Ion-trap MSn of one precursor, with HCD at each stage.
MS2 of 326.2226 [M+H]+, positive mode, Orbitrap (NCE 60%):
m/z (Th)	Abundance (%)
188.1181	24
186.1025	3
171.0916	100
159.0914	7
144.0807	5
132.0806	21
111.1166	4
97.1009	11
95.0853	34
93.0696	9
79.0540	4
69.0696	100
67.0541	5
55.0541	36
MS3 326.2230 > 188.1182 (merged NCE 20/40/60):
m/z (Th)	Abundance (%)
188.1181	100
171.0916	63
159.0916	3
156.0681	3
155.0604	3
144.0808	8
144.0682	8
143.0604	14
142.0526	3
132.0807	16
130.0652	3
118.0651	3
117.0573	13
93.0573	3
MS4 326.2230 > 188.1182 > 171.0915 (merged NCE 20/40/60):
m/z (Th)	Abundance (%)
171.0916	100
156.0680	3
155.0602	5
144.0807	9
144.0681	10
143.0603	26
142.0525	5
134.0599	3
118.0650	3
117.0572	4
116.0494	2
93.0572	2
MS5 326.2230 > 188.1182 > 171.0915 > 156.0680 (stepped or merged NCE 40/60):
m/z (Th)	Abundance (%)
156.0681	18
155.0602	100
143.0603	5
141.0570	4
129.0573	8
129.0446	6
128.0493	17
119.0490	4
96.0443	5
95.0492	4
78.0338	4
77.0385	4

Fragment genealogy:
C20H28N3O+ -(C9H14O)-> C11H14N3+ -(H3N)-> C11H11N2+ -(CH3)-> C10H8N2+
Chemical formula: C20H27N3O. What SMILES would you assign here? CC1CCCCC1CC(=O)N1CCC(C#N)(c2ccccn2)CC1.
